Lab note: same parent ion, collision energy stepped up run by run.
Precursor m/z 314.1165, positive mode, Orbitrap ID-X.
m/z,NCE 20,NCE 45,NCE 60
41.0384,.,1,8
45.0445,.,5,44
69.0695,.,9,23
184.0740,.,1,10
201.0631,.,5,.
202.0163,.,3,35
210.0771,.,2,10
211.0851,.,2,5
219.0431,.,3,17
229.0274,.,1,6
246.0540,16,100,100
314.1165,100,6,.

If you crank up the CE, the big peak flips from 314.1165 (C16H17ClN5+) to 246.0540 (C11H9ClN5+).
State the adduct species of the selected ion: [M+H]+. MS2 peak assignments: 246.0540 C11H9ClN5+, 69.0695 C5H9+. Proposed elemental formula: C16H16ClN5. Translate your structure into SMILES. C1CCCC1Nc1ncnc2c1cnn2-c1ccccc1Cl.
